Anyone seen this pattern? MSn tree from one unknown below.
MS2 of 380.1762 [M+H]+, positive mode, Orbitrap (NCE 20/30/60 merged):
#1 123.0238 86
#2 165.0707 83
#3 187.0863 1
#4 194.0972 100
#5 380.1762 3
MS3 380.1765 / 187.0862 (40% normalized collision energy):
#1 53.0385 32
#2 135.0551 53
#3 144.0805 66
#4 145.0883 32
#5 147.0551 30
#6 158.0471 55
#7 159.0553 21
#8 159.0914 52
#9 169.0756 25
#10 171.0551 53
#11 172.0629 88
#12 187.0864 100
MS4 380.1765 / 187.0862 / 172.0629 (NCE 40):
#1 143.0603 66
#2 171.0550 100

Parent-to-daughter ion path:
C22H23FN3O2+, minus C11H12FNO gives C11H11N2O+, minus CH3 gives C10H8N2O+
Formula: C22H22FN3O2
Class: Organic oxygen compounds > Organooxygen compounds > Carbonyl compounds
Smiles: O=C(CCCN1CC=C(n2c(=O)[nH]c3ccccc32)CC1)c1ccc(F)cc1
Name: droperidol
